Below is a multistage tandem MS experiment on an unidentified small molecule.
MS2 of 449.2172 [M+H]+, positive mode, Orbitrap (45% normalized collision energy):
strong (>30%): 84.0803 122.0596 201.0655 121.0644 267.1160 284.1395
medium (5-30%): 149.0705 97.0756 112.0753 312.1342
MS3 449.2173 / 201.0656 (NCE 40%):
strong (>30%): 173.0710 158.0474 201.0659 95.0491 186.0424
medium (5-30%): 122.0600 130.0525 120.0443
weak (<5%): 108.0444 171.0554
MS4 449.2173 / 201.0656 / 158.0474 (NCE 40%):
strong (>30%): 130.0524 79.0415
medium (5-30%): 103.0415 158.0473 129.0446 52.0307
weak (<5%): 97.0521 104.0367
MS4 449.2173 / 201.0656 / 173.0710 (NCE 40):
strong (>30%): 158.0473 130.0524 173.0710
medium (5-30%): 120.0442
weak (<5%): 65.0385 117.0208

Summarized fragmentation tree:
C25H29N4O4+, minus C14H20N2O2 gives C11H9N2O2+, minus C2H3O gives C9H6N2O+
C25H29N4O4+, minus C14H20N2O2 gives C11H9N2O2+, minus CO gives C10H9N2O+
State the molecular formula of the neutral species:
C25H28N4O4
Predicted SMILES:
COc1ccc(-n2nc(N3CCCC(C(=O)NCc4cccc(OC)c4)C3)ccc2=O)cc1
Name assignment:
1-[1-(4-METHOXYPHENYL)-6-OXO-1,6-DIHYDROPYRIDAZIN-3-YL]-N-[(3-METHOXYPHENYL)METHYL]PIPERIDINE-3-CARBOXAMIDE
